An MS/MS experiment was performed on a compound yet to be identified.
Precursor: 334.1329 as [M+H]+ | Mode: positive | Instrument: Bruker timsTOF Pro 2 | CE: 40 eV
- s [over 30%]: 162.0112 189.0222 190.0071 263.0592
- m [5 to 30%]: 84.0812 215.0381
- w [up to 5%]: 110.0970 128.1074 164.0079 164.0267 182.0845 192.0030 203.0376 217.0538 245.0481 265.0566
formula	C17H20ClN3O2
smiles	O=C(NC(CO)CN1CCCC1)c1ccnc2cc(Cl)ccc12
